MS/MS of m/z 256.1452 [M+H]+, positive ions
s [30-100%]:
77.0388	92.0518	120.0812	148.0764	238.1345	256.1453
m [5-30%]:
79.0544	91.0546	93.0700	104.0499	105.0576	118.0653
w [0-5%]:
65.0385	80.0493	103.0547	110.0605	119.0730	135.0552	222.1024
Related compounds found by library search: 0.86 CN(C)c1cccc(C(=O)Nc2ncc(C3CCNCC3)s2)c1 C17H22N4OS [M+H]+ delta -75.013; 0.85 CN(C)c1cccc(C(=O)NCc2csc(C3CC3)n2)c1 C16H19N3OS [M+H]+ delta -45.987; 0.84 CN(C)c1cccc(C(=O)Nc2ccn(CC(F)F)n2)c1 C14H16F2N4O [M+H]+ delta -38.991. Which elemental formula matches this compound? C15H17N3O. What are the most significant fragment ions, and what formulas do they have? 238.1345 C15H16N3+, 148.0764 C9H10NO+, 120.0812 C8H10N+. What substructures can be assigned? amide; aniline nitrogen; benzene ring; pyridine. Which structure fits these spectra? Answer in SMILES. Cc1cccnc1NC(=O)c1cccc(N(C)C)c1. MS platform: Bruker timsTOF Pro 2. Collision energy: stepped 20/40/60 eV. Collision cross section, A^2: 160.8.
